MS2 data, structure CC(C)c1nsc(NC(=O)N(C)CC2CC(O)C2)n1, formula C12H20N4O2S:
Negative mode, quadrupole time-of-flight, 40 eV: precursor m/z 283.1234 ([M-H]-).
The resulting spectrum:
- +++, over 30%: 138.0677 182.0939
- ++, 5 to 30%: 112.0766 [C6H10NO-] 114.0927 [C6H12NO-]
- +, up to 5%: 98.0359 140.0713 [C7H10NO2-]
